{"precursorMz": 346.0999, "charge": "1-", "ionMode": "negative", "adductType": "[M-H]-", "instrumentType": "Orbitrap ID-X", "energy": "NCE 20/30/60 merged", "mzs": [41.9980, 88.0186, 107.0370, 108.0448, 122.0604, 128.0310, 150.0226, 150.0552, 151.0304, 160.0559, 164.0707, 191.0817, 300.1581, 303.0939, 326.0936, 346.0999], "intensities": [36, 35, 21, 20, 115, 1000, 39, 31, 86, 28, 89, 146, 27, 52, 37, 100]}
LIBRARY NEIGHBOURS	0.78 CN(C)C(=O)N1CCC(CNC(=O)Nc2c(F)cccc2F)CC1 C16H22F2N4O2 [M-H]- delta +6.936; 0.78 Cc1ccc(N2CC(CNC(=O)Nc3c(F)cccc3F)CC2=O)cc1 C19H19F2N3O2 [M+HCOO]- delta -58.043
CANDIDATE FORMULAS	C13H22N3O4PS (+0.9 ppm), C11H17N5O8 (-1.5 ppm), C17H18ClF4N (+2.3 ppm), C17H15F2N3O3 (-2.8 ppm), C19H19ClFNO2 (-4.8 ppm); 44 CHNOPSFCl formulas within 5 ppm
FORMULA	C17H15F2N3O3
FRAGMENTS	191.0817 C10H11N2O2-; 128.0310 C6H4F2N-; 122.0604 C7H8NO-
SMILES	c1(-c2ccc(CNC(=O)Nc3c(F)cccc3F)o2)c(C)noc1C
